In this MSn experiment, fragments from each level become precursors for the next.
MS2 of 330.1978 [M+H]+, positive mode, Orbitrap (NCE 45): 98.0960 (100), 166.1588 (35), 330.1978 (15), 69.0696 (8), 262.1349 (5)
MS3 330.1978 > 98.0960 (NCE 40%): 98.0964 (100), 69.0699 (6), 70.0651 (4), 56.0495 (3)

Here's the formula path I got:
C19H25FN3O+ -(C13H13FN2O)-> C6H12N+
Question: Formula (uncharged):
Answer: C19H24FN3O
Question: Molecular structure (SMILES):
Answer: O=c1c2ccc(F)cc2ncn1CC1CCN(C2CCCC2)CC1
